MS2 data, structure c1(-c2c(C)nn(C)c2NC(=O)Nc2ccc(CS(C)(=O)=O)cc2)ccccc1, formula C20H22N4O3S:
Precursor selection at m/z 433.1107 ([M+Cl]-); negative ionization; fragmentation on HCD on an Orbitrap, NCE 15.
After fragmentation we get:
ProductMz	I	ion
78.985	38	CH3O2S-
186.103	11	C11H12N3-
210.022	69	C9H8NO3S-
397.134	100	C20H21N4O3S-
433.111	4
